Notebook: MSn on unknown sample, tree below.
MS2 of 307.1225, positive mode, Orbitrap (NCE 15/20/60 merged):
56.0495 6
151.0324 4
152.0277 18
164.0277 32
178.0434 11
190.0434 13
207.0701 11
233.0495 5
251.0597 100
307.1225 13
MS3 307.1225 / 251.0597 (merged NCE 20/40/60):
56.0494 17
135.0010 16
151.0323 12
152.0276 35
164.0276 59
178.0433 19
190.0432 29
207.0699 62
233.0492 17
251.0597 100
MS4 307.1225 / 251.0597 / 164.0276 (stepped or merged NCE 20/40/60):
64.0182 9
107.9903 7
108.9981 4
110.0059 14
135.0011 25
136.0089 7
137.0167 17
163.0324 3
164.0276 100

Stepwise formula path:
C14H19N4O2S+, minus C4H8 gives C10H11N4O2S+, minus C3H5NO2 gives C7H6N3S+
{"adduct": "[M+H]+", "formula": "C14H18N4O2S", "smiles": "N(C(=O)OC(C)(C)C)C1CN(c2ncnc3ccsc23)C1"}
